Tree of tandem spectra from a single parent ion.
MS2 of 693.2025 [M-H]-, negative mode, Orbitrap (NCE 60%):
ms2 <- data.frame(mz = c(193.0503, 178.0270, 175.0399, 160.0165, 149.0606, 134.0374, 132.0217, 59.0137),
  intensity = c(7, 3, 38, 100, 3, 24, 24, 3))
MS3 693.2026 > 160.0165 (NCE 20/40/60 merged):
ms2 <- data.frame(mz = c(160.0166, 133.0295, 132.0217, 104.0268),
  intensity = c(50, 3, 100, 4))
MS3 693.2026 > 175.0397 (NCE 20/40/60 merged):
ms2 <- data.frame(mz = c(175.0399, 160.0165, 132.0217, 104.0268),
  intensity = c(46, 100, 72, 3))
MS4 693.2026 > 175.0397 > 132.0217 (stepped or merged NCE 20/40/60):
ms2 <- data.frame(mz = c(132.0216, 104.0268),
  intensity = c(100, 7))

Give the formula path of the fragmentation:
C32H37O17- -(C23H33O14)-> C9H4O3-
C32H37O17- -(C22H30O14)-> C10H7O3- -(C2H3O)-> C8H4O2-
Candidate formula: C32H38O17
Structural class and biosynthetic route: Shikimates and Phenylpropanoids / Phenylpropanoids (C6-C3)
Structural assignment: COc1cc(C=CC(=O)OCC2OC(CO)(OC3OC(CO)C(O)C(O)C3O)C(OC(=O)C=Cc3ccc(O)c(OC)c3)C2O)ccc1O
What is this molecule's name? helonioside A
Reported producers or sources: Smilax china, Smilax bracteata, Smilax glabra
